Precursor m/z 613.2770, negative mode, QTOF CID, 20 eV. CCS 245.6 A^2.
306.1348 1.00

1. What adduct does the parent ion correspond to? [2M-H]-
2. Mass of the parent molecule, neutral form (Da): 307.1420
3. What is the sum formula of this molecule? C16H21NO5
4. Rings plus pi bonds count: 7
